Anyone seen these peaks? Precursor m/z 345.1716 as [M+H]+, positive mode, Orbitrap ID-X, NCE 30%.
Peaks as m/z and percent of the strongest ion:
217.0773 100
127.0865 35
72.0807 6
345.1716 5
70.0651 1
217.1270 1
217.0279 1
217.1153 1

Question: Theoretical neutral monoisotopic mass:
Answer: 344.1649
Question: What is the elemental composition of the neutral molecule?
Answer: C18H21FN4O2
Question: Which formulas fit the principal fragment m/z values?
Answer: 217.0773 C12H10FN2O+, 127.0865 C6H11N2O+, 72.0807 C4H10N+
Question: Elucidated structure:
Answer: Cc1nn(-c2ccc(F)cc2)c(C)c1C(=O)N1CC(=O)N(C)C(C)C1
